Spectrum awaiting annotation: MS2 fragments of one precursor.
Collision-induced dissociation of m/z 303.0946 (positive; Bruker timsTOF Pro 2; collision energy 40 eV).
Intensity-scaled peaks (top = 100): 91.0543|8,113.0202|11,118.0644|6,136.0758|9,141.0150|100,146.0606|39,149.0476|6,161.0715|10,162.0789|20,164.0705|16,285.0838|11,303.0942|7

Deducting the [M+H]+ adduct from the precursor gives 303.0946 - 1.0073 = 302.0873 Da.
My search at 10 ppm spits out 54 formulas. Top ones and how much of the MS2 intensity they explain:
C11H18N4O2S2 +0.7 ppm, 98%
C11H10N8O3 -0.9 ppm, 98%
C16H12F2N2O2 +2.1 ppm, 98%
C10H14N4O7 +3.6 ppm, 98%
NOTE: C16H12F2N2O2 and C11H10N8O3 tie on coverage -> reporting C16H12F2N2O2 (+2.1 ppm, RDBE 11)
Sub-formulas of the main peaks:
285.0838 C16H11F2N2O+, loss of water (H2O)
162.0789 C9H10N2O+, loss of C7H3F2O
161.0715 C9H9N2O+, loss of C7H4F2O
146.0606 C9H8NO+, loss of C7H5F2NO
141.0150 C7H3F2O+, loss of C9H10N2O
113.0202 C6H3F2+, loss of C10H10N2O2
91.0543 C7H7+, loss of C9H6F2N2O2; benzyl/tropylium
We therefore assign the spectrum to CN1C(=O)Cc2cc(NC(=O)c3cc(F)ccc3F)ccc21, a compound of formula C16H12F2N2O2.
